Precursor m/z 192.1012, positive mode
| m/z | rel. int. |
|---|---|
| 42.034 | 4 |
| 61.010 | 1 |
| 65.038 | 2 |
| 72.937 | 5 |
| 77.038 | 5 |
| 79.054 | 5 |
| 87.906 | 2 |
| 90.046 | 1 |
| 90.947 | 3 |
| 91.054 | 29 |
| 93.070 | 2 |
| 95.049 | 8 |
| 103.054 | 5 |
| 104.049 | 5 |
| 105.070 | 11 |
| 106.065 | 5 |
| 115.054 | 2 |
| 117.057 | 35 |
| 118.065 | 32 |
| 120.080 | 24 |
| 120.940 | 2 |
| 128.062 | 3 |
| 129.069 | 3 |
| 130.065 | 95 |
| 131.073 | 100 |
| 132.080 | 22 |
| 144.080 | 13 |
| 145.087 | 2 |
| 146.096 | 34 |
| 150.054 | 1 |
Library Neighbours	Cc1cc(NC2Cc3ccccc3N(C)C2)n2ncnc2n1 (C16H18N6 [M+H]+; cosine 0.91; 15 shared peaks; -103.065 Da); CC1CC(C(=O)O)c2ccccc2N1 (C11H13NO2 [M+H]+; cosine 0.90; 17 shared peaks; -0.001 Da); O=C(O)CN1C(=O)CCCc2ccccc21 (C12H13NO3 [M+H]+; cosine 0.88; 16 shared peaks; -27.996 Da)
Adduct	[M+H]+
Neutral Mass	191.0946
Candidate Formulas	C6H14ClN5 (+0.8 ppm), C11H13NO2 (-3.7 ppm)
Formula	C11H13NO2
Fragments	131.073 C9H9N+, 130.065 C9H8N+, 117.057 C8H7N+
Rdbe	6
Name	1-methyl-1,2,3,4-tetrahydroquinoline-3-carboxylic acid
Smiles	CN1CC(C(=O)O)Cc2ccccc21
Instrument	Orbitrap ID-X
Collision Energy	NCE 60
